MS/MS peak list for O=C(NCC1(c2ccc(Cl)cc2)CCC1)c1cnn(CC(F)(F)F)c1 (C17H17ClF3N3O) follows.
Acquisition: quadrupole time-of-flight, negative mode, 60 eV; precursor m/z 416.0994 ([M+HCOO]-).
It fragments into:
[68.995, 5] | [82.010, 10] | [89.014, 39] | [102.016, 4] | [109.020, 100] | [129.027, 16] | [129.071, 5] | [144.021, 4] | [149.034, 30] | [165.048, 13] | [192.022, 4]
CCS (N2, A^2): 192.2
